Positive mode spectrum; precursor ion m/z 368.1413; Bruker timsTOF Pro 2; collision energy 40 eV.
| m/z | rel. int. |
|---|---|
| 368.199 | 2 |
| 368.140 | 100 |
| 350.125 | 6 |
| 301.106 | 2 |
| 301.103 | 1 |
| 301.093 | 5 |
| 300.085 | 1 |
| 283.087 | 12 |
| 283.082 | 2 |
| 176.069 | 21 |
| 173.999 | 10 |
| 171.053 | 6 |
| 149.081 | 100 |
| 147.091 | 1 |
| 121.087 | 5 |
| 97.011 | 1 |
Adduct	[M+Na]+
Formula	C18H23N3O2S
Precursor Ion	C18H23N3NaO2S+
Fragments	283.087 C14H16N2NaOS+; 176.069 C8H11NNaO2+; 149.081 C7H12NNaO+
Smiles	CC(CC#N)Sc1ccccc1NC(=O)CN1CCCCCC1=O
Name	N-{2-[(1-cyanopropan-2-yl)sulfanyl]phenyl}-2-(2-oxoazepan-1-yl)acetamide
